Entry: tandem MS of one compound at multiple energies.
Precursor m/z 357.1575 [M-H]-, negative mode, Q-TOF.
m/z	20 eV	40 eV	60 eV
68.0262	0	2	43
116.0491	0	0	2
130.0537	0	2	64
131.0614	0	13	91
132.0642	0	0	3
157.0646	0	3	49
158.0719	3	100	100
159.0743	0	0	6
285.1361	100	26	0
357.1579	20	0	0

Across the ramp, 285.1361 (C15H17N4O2-) is the base peak at the low end and 158.0719 (C9H8N3-) at the high end.
Identify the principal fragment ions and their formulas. 285.1361 C15H17N4O2-; 158.0719 C9H8N3-; 68.0262 C2H2N3-. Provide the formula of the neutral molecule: C18H22N4O4. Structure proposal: Cc1cc(-n2cncn2)ccc1C(=O)N(CCC(=O)O)C1CCOCC1. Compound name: 3-{1-[2-methyl-4-(1H-1,2,4-triazol-1-yl)phenyl]-N-(oxan-4-yl)formamido}propanoic acid.
